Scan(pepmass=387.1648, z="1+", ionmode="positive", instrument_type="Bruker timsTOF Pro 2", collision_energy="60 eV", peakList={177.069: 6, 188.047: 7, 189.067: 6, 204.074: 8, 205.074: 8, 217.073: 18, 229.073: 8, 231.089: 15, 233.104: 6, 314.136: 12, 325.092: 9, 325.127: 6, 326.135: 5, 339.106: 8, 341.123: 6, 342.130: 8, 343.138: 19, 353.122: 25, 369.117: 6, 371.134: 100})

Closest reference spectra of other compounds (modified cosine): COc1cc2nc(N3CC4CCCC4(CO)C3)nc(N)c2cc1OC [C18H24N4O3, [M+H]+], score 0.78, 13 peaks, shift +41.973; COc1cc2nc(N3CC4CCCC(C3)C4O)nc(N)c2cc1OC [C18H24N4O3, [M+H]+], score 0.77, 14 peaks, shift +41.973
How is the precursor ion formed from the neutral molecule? [M+H]+
Q: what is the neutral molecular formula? C17H21F3N4O3
Precursor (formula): C17H22F3N4O3+
Fragment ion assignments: 371.134 C16H18F3N4O3+, 353.122 C16H16F3N4O2+, 343.138 C15H18F3N4O2+, 339.106 C15H14F3N4O2+, 325.092 C14H12F3N4O2+
Determine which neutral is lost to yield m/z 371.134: CH4
Which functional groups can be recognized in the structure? alcohol; methoxy; benzene ring; piperidine; pyrimidine; trifluoromethyl
Predicted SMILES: COc1cc2nc(N3CCC(C(F)(F)F)C(CO)C3)nc(N)c2cc1OC
